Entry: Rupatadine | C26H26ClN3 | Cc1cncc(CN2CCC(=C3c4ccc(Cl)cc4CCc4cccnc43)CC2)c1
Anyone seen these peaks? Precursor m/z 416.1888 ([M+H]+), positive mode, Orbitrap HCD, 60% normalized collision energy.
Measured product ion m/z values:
strong (above 30% of base peak):
106.0649 / 108.0805 / 259.1354 / 267.0807
medium (5-30%):
79.0540 / 80.0492 / 231.1043 / 244.1120 / 245.1198 / 258.1275 / 266.0730 / 279.0809 / 280.0889 / 282.1046 / 292.0890
weak (below 5%):
257.1198
